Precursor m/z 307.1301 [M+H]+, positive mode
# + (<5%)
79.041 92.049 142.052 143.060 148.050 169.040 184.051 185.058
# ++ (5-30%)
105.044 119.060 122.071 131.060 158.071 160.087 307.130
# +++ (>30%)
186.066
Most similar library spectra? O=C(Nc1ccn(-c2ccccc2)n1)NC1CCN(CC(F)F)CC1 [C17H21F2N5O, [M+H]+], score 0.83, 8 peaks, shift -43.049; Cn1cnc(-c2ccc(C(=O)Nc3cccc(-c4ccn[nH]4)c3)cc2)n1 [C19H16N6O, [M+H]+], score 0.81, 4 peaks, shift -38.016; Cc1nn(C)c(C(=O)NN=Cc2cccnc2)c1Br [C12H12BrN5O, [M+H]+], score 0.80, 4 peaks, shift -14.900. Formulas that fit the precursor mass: C8H15F5N6O (+0.2 ppm), C16H14N6O (-0.3 ppm), C21H16F2 (+2.7 ppm), C7H20ClFN6O4 (+3.2 ppm), C15H18N2O5 (+4.1 ppm); 22 CHNOPSFCl formulas within 5 ppm. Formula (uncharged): C16H14N6O. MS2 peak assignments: 186.066 C10H8N3O+; 160.087 C9H10N3+; 158.071 C9H8N3+; 122.071 C6H8N3+; 105.044 C6H5N2+. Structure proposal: Nc1c(C(=O)NN=Cc2cccnc2)cnn1-c1ccccc1. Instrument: Orbitrap ID-X. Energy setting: NCE 20/30/60 merged.
